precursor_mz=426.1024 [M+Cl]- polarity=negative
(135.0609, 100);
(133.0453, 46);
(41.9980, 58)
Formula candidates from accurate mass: C15H26N3O5PS (-0.2 ppm), C22H18FN3O3 (-0.6 ppm), C11H27Cl2N7O2S (+1.5 ppm), C17H21N5O4S (+4.0 ppm), C20H23FNO4P (-4.8 ppm); 63 CHNOPSFCl formulas within 5 ppm
Which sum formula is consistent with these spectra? C22H18FN3O3
Precursor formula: C22H18ClFN3O3-
Any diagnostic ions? 41.9980 = cyanate
Sum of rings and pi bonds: 15
Give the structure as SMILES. c1ccc(Oc2ccc(NC(=O)C3CC3c3ccc(F)cc3)cn2)cc1C(N)=O
What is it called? 3-({5-[(1R,2R)-2-(4-fluorophenyl)cyclopropaneamido]pyridin-2-yl}oxy)benzamide
Instrument: Orbitrap ID-X
Which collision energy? 60% (normalized)
